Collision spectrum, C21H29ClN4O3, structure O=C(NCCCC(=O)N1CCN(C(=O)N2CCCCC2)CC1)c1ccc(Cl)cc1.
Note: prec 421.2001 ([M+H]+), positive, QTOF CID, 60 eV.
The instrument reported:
**large (above 30% of base peak)** 69.0699 [C5H9+],110.9999 [C6H4Cl+],112.0760 [C6H10NO+],138.9950 [C7H4ClO+],155.1183 [C8H15N2O+]
**medium (5-30%)** 113.0730 [C5H9N2O+]
